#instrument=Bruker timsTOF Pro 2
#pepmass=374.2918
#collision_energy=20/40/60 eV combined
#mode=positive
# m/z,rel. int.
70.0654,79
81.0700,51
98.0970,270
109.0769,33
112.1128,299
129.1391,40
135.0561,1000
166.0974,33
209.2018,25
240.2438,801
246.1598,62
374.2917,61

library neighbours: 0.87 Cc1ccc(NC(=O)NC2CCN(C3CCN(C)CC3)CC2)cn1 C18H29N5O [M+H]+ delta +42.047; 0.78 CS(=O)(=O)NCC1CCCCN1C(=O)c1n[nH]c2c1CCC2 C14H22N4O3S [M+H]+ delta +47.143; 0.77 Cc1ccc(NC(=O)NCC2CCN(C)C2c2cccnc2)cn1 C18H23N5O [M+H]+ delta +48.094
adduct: [M+H]+
formula: C21H35N5O
fragments: 246.1598 C14H20N3O+, 240.2438 C14H30N3+, 135.0561 C7H7N2O+, 129.1391 C7H17N2+, 112.1128 C7H14N+, 98.0970 C6H12N+, 81.0700 C6H9+, 70.0654 C4H8N+
rdbe: 7
groups: tertiary amine, urea, pyridine, piperidine
smiles: Cc1cc(NC(=O)N(C)C2CCCCC2N(C)C2CCN(C)CC2)ccn1
